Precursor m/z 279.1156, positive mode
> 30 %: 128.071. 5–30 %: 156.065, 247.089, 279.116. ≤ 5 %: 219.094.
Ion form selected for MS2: [M+H]+. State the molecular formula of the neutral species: C11H16F2N2O4. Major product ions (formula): 247.089 C10H13F2N2O3+, 219.094 C9H13F2N2O2+, 156.065 C7H10NO3+, 128.071 C6H10NO2+. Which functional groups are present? amide, methoxy, carbamate, pyrrolidine. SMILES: COC(=O)N1CCCC1C(=O)N1CC(OC(F)F)C1. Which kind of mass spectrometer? Orbitrap ID-X. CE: NCE 15.
